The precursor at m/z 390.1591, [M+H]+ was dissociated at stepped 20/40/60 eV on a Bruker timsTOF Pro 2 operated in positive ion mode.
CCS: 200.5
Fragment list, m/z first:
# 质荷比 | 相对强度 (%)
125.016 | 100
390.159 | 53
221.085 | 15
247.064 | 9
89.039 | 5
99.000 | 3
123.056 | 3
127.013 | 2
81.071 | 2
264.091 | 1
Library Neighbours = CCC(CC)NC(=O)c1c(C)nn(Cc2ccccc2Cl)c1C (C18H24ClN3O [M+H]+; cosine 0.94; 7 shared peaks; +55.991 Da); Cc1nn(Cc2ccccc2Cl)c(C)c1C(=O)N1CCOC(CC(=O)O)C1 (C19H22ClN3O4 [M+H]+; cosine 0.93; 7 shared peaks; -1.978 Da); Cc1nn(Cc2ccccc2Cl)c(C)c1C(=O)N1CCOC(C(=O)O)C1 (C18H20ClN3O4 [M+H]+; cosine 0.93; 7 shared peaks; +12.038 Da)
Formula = C20H24ClN3O3
Fragments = 247.064 C13H12ClN2O+; 221.085 C12H14ClN2+; 125.016 C7H6Cl+; 89.039 C7H5+
Groups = carboxylic acid; amide; benzene ring; pyrazole; aryl chloride
Smiles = C1CC(NC(=O)c2c(C)nn(Cc3ccccc3Cl)c2C)CCC1C(=O)O
